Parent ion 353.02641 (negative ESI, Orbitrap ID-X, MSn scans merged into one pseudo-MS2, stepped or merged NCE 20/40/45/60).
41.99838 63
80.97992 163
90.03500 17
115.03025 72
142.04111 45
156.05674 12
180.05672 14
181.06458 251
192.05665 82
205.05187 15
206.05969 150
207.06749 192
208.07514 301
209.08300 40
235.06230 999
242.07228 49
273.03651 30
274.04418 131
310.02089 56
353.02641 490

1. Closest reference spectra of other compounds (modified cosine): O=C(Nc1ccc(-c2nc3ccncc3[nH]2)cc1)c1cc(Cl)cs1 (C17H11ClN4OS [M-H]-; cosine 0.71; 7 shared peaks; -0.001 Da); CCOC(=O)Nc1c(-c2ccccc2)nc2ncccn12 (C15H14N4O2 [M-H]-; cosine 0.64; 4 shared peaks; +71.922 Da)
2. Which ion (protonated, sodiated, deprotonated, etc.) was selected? [M-H]-
3. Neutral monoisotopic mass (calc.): 354.0342
4. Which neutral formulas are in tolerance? C17H11ClN4OS (-1.5 ppm), C14H9ClF2N4O3 (+1.6 ppm), C14H8F6O4 (+2.8 ppm), C10H13ClF5N2O2P (+3.8 ppm); 78 CHNOPSFCl formulas within 5 ppm
5. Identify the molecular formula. C17H11ClN4OS
6. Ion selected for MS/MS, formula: C17H10ClN4OS-
7. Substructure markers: 41.99838 = cyanate
8. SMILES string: O=C(Nc1ccc(-c2nc3ccncc3[nH]2)cc1)c1csc(Cl)c1
